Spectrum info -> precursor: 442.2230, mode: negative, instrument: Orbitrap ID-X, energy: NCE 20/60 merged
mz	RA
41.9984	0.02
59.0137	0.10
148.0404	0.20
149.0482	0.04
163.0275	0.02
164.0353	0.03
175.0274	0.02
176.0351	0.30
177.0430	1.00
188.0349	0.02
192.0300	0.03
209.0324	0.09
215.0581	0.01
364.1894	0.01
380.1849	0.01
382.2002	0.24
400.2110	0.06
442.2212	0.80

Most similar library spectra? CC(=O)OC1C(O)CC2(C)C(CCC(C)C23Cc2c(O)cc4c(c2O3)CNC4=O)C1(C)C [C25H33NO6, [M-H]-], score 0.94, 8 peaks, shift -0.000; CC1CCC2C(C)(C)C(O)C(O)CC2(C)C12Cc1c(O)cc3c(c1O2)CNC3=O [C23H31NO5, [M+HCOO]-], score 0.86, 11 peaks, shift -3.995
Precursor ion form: [M-H]-
Possible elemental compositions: C25H33NO6 (-1.2 ppm), C18H33N7O4S (-2.7 ppm), C18H39ClN3O5P (-3.0 ppm), C18H39ClFN5S2 (-3.8 ppm); 48 CHNOPSFCl formulas within 5 ppm
Proposed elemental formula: C25H33NO6
Which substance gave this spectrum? Stachyin A
Structure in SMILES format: CC(=O)OC1CC2(C)C(CCC(C)C23Cc2c(O)cc4c(c2O3)CNC4=O)C(C)(C)C1O
